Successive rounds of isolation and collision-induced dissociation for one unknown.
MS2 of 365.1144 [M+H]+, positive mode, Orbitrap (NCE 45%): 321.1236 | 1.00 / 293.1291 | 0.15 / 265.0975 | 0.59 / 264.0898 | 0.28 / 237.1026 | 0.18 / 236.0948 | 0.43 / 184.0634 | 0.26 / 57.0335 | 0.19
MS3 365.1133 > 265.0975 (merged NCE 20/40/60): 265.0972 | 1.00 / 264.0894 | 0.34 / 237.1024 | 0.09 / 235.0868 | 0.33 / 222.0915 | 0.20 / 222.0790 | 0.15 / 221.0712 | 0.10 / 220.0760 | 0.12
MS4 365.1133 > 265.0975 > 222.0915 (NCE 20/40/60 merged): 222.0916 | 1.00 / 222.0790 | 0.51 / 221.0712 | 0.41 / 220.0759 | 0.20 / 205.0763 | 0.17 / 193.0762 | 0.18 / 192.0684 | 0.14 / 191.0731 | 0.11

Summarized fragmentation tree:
C20H17N2O5+ -(C4H4O3)-> C16H13N2O2+ -(CHNO)-> C15H12NO+
Formula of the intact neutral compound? C20H16N2O5
Chemical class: Camptothecins
Which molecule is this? 10-Hydroxycamptothecin
Any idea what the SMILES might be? CCC1(O)C(=O)OCc2c1cc1n(c2=O)Cc2cc3cc(O)ccc3nc2-1
Name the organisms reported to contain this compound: Camptotheca acuminata
